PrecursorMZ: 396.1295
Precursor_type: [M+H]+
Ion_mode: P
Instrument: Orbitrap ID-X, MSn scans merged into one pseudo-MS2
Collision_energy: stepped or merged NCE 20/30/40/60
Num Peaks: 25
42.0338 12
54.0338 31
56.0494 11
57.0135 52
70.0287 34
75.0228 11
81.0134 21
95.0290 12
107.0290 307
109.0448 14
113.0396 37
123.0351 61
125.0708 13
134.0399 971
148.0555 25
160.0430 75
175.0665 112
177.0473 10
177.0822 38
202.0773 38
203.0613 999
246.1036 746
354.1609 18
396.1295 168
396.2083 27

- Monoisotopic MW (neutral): 395.1216
- Molecular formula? C20H18FN5OS
- Precursor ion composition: C20H19FN5OS+
- Peak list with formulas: 246.1036 C13H13FN3O+, 203.0613 C11H8FN2O+, 177.0822 C10H10FN2+, 175.0665 C10H8FN2+, 160.0430 C9H5FN2+
- Connectivity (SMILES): Cn1nc(-c2ccc(F)cc2)cc1C(=O)NCCn1ccc(-c2ccsc2)n1
